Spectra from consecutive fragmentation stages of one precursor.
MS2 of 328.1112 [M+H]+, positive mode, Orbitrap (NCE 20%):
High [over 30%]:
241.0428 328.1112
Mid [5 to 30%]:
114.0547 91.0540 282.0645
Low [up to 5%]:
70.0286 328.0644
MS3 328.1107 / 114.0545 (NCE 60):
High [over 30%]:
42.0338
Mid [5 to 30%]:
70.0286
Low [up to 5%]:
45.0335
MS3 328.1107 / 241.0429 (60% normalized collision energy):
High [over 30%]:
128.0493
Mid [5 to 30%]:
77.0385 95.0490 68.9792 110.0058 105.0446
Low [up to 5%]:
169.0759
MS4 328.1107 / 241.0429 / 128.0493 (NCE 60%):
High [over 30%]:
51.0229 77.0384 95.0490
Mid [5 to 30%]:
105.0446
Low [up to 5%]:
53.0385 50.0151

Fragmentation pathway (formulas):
C17H18N3O2S+, minus C12H10N2S gives C5H8NO2+
C17H18N3O2S+, minus C4H9NO gives C13H9N2OS+
Formula	C17H17N3O2S
Smiles	Cc1nn(-c2ccccc2)c2sc(C(=O)N3CCOCC3)cc12
